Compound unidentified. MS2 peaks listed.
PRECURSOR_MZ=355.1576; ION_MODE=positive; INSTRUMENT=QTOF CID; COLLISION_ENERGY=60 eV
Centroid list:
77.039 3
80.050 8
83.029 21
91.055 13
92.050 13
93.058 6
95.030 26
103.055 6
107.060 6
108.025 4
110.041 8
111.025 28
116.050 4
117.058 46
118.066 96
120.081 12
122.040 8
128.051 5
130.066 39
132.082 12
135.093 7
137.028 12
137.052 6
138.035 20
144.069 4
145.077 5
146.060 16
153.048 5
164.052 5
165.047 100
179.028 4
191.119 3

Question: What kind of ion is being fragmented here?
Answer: [M+H]+
Question: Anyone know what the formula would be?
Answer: C19H19FN4O2
Question: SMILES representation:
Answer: CCN1C(=O)CC(CNc2nc3cc(F)ccc3o2)C1c1cccnc1
